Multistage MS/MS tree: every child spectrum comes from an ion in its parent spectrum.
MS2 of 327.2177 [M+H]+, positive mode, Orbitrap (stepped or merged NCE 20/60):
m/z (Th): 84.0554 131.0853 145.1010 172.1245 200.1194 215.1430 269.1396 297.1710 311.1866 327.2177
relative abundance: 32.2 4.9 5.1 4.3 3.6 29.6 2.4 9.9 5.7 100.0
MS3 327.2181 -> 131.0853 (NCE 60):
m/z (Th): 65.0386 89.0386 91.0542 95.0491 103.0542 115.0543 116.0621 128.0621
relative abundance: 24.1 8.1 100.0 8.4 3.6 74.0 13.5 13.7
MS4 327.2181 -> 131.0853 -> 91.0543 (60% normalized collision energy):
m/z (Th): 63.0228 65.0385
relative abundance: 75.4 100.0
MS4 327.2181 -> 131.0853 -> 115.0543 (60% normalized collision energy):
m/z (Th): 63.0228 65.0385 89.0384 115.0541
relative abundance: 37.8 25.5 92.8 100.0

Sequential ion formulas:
C19H27N4O+ -(C9H16N4O)-> C10H11+ -(C3H4)-> C7H7+
C19H27N4O+ -(C9H16N4O)-> C10H11+ -(CH4)-> C9H7+
Q: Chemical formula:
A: C19H26N4O
Q: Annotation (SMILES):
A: Cn1nncc1CNC(=O)c1ccc2c(c1)C(C)(C)CCC2(C)C
